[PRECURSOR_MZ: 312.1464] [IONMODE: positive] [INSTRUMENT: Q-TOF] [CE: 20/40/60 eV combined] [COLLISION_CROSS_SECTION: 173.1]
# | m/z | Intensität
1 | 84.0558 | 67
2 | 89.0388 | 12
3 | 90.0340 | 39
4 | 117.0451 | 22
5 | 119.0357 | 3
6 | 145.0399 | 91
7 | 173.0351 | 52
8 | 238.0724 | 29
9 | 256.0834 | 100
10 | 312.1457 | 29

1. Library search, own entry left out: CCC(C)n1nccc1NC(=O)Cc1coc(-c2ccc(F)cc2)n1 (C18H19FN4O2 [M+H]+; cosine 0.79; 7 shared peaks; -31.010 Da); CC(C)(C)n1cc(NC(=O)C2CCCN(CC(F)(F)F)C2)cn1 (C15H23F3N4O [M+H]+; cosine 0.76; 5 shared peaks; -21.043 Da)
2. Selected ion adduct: [M+H]+
3. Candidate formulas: C10H23Cl2N7 (-0.2 ppm), C13H26FNO2S2 (+0.7 ppm), C16H17N5O2 (+2.9 ppm); 28 CHNOPSFCl formulas within 10 ppm
4. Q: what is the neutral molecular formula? C16H17N5O2
5. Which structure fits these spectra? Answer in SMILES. c1cccc2c(=O)c(C(=O)Nc3ccnn3C(C)CC)n[nH]c12
